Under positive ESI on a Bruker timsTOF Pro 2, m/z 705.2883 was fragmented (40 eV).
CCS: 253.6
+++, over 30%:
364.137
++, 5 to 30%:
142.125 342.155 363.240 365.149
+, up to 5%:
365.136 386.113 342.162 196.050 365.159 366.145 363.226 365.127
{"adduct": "[2M+Na]+", "formula": "C17H19N5O3", "rdbe": "11", "groups": "amide; lactam; pyridine", "smiles": "CNC(=O)C1CC(=O)N(C2CN(C(=O)c3c[nH]c4cccnc34)C2)C1"}
